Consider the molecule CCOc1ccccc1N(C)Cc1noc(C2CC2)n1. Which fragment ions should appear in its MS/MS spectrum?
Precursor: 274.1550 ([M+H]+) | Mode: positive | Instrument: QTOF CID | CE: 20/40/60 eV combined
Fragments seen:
77.0395 (41), 93.0342 (36), 94.0659 (29), 104.0504 (24), 105.0578 (25), 120.0450 (24), 122.0607 (41), 134.0608 (976), 136.0758 (39), 148.0760 (26), 149.0838 (160), 164.1078 (999)
